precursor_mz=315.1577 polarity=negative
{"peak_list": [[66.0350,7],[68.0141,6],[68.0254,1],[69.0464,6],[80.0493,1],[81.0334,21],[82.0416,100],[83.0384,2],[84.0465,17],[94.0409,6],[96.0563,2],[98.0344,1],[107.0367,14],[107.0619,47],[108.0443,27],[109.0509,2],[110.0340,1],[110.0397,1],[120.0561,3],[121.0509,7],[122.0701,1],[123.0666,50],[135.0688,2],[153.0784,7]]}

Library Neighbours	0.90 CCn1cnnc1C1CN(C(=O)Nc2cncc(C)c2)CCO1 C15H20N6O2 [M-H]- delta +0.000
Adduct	[M-H]-
Candidate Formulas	C17H23F3O2 (-0.1 ppm), C15H20N6O2 (+0.6 ppm), C8H25FN8S2 (+7.0 ppm); 30 CHNOPSFCl formulas within 10 ppm
Formula	C15H20N6O2
Fragments	153.0784 C6H9N4O-; 123.0666 C5H7N4-; 107.0619 C6H7N2-; 84.0465 C4H6NO-; 82.0416 C3H4N3-
Smiles	CCn1cnnc1C1CN(C(=O)Nc2ccc(C)nc2)CCO1
Instrument	Bruker timsTOF Pro 2
Collision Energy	60 eV
Ccs	177.9
